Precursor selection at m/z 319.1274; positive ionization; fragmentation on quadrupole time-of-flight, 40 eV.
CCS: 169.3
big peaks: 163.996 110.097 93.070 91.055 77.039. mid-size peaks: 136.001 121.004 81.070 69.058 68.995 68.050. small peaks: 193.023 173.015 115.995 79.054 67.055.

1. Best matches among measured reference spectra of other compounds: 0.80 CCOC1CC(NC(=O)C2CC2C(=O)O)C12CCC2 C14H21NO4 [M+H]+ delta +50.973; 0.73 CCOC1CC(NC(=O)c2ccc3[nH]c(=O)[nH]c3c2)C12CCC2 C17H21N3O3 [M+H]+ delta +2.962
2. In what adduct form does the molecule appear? [M+H]+
3. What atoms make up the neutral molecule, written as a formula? C14H17F3N2O3
4. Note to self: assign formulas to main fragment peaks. 163.996 C5HF3NO2+; 110.097 C7H12N+; 93.070 C7H9+; 91.055 C7H7+; 77.039 C6H5+
5. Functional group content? amide; pyrrolidine; trifluoromethyl
6. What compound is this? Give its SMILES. CCOC1CC2(CCN(C(=O)c3conc3C(F)(F)F)C2)C1
